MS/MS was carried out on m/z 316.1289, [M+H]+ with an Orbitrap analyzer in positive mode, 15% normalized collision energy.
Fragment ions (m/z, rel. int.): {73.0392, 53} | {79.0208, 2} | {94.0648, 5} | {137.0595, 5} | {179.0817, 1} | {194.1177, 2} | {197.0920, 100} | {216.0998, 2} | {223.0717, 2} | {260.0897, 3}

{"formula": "C16H17N3O4", "rdbe": "10", "smiles": "COc1ccccc1OCC(=O)NNC(=O)Nc1ccccc1", "name": "2-[(2-methoxyphenoxy)acetyl]-N-phenylhydrazinecarboxamide"}
